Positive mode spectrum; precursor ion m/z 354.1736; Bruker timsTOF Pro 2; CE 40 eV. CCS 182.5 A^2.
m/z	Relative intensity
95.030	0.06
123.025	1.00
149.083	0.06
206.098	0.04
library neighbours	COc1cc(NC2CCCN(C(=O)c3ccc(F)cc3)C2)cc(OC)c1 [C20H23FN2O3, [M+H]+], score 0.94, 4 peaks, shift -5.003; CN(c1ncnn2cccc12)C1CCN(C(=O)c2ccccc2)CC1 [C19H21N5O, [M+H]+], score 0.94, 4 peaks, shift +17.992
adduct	[M+H]+
candidate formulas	C11H24F5N5S (-2.6 ppm), C19H20FN5O (+3.2 ppm), C16H30ClFNO2P (-6.6 ppm), C13H25ClFN5O3 (+9.4 ppm); 43 CHNOPSFCl formulas within 10 ppm
formula	C19H20FN5O
fragments	206.098 C12H13FNO+, 149.083 C7H9N4+, 123.025 C7H4FO+, 95.030 C6H4F+
groups	amide; nitrile; benzene ring; piperidine; aryl fluoride
smiles	Cc1nnc(NC2CCN(C(=O)c3ccccc3F)CC2)c(C#N)c1C
